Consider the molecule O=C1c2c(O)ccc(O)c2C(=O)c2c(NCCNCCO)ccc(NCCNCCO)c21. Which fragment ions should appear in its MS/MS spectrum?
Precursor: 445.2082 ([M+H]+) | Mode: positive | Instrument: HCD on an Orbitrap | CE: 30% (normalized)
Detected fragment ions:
358.139(3%) C18H20N3O5+
297.087(6%) C16H13N2O4+
88.075(100%) C4H10NO+
70.065(8%) C4H8N+
